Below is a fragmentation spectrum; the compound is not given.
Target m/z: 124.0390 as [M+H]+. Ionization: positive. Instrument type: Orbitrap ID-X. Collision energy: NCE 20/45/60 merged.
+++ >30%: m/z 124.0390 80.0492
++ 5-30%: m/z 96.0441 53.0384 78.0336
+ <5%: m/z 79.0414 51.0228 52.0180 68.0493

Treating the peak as [M+H]+ leaves a neutral of 124.0390 - 1.0073 = 123.0317 Da.
Single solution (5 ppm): C6H5NO2, -2.5 ppm, RDBE 5.
Given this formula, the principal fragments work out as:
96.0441 C5H6NO+, loss of carbon monoxide (CO)
80.0492 C5H6N+, loss of carbon dioxide (CO2)
78.0336 C5H4N+, loss of formic acid (or H2O + CO) (CH2O2)
So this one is nicotinic acid, C6H5NO2, with SMILES O=C(O)c1cccnc1.
Biosynthetic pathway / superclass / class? Alkaloids > Nicotinic acid alkaloids
